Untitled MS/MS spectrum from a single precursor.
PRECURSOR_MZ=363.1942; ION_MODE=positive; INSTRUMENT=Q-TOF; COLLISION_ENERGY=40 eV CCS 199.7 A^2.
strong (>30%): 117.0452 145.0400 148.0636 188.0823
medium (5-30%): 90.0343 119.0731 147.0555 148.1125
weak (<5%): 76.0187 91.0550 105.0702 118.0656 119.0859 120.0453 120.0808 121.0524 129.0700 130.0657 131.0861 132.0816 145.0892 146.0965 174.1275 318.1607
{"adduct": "[M+H]+", "formula": "C20H22N6O", "groups": "amide, secondary amine, benzene ring, pyridine, piperazine", "name": "2-(4-ethylphenyl)-1-[5-(1H-1,2,3-triazol-1-yl)pyridine-3-carbonyl]piperazine", "smiles": "c1cnnn1-c1cncc(C(=O)N2CCNCC2c2ccc(CC)cc2)c1"}
